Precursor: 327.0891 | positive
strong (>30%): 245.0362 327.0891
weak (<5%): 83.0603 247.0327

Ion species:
[M+H]+
What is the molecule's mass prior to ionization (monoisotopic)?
326.0813
Assigned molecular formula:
C14H13F3N4S
Note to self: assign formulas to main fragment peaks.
245.0362 C10H8F3N2S+, 83.0603 C4H7N2+
Assigned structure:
Cc1cc(C(F)(F)F)c(C#N)c(SCCn2ccnc2C)n1
Proposed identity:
6-methyl-2-{[2-(2-methyl-1H-imidazol-1-yl)ethyl]sulfanyl}-4-(trifluoromethyl)pyridine-3-carbonitrile
Which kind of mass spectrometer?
Bruker timsTOF Pro 2
CE:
20 eV
CCS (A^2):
167.9
